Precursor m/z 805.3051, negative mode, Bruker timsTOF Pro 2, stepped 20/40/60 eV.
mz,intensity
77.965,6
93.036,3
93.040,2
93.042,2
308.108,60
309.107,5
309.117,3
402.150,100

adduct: [2M-H]-
formula: C20H25N3O4S
fragments: 77.965 NO2S-
groups: amide, sulfonamide, benzene ring, piperidine
smiles: NS(=O)(=O)N1CCC(C(=O)NCc2ccccc2COc2ccccc2)CC1
